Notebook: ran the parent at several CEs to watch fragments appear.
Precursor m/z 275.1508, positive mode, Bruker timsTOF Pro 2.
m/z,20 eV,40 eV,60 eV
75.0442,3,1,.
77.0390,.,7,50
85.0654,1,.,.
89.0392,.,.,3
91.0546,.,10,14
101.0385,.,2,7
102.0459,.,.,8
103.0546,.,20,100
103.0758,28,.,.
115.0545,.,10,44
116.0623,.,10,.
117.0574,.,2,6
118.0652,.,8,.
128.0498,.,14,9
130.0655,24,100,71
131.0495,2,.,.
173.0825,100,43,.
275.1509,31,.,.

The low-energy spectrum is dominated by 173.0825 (C9H9N4+), the high-energy spectrum by 103.0546 (C8H7+).
1. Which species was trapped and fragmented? [M+H]+
2. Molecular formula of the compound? C14H18N4O2
3. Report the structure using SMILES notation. CCOCC(O)Cn1nnnc1C=Cc1ccccc1
